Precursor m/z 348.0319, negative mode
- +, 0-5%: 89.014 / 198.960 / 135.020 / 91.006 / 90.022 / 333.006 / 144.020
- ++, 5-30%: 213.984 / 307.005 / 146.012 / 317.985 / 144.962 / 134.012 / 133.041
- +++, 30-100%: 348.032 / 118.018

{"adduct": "[M-H]-", "neutral_mass": "349.0385", "formula": "C16H13Cl2N3O2", "rdbe": "11", "groups": "amide; benzene ring; pyridine; aryl chloride", "smiles": "Clc1ccc(C(C)NC(=O)c2cnc3onc(C)c3c2)cc1Cl", "instrument": "Bruker timsTOF Pro 2", "collision_energy": "stepped 20/40/60 eV", "ccs": "183.2"}
